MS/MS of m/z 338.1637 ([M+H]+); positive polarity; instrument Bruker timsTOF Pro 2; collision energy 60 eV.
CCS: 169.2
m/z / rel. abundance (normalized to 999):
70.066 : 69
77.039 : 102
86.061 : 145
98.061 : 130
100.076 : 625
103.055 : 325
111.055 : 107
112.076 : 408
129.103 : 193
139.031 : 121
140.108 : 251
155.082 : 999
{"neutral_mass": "337.1557", "precursor_ion": "C17H25ClN3O2+", "fragments": "155.082 C7H11N2O2+; 112.076 C6H10NO+; 100.076 C5H10NO+", "diagnostic_ions": "100.076 = methylene-morpholinium; 77.039 = phenyl; 70.066 = pyrrolinium (proline/pyrrolidine immonium)", "formula": "C17H24ClN3O2", "rdbe": "7", "groups": "tertiary amine, urea, benzene ring, morpholine, pyrrolidine, aryl chloride", "smiles": "O=C(NCCc1cccc(Cl)c1)N1CCC(N2CCOCC2)C1", "name": "N-[2-(3-chlorophenyl)ethyl]-3-(morpholin-4-yl)pyrrolidine-1-carboxamide"}
